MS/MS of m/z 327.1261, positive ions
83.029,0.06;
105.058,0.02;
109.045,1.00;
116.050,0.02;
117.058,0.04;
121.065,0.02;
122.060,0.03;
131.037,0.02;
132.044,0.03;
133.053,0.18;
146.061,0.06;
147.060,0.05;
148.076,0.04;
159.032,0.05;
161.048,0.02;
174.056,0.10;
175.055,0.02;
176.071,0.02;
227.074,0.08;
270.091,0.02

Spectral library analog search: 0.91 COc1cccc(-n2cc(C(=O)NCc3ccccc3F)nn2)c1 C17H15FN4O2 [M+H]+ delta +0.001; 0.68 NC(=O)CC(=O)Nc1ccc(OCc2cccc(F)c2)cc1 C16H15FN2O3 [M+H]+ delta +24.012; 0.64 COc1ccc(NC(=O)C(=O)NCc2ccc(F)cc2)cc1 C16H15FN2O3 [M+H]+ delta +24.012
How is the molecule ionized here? [M+H]+
Uncharged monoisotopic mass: 326.1179
Formula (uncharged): C17H15FN4O2
Any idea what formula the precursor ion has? C17H16FN4O2+
Hallmark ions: 109.045 = fluorobenzyl
Identify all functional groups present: amide; methoxy; benzene ring; aryl fluoride
2D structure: COc1ccc(-n2cc(C(=O)NCc3ccccc3F)nn2)cc1
Which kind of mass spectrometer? Bruker timsTOF Pro 2
Which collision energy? 40 eV
CCS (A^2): 181.9
